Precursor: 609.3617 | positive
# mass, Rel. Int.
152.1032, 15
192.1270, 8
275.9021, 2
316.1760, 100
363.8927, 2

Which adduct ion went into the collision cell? [2M+Na]+
Neutral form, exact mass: 293.1852
Which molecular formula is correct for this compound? C14H23N5O2
What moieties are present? methoxy, urea, piperidine
Compound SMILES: COC1(C)CCCN(C(=O)NCc2nc(C3CC3)n[nH]2)C1
Common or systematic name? N-[(3-cyclopropyl-1H-1,2,4-triazol-5-yl)methyl]-3-methoxy-3-methylpiperidine-1-carboxamide
Instrument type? Bruker timsTOF Pro 2
Energy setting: 60 eV
Collision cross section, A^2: 237.2
